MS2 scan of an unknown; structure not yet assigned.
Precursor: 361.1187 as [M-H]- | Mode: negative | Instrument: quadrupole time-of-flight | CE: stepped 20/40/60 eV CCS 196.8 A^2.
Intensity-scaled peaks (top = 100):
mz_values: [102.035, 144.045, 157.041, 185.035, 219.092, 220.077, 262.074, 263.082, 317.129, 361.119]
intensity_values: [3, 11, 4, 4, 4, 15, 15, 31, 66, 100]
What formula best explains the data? C21H18N2O4. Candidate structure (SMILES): O=C(O)C1CCN(C(=O)c2ccccc2-c2ncc(-c3ccccc3)o2)C1. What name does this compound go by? 1-[2-(5-phenyl-1,3-oxazol-2-yl)benzoyl]pyrrolidine-3-carboxylic acid.
